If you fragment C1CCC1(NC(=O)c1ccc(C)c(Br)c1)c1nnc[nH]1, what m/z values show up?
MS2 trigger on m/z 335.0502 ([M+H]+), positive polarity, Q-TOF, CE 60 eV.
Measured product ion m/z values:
dominant (above 30% of base peak) | 89.0391, 90.0468, 122.0714, 168.9652
intermediate (5-30%) | 78.0349, 82.0407, 95.0606, 107.0483, 196.9602, 196.9706
minor (below 5%) | 80.0500, 96.0599, 120.0555
Collision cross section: 172.7
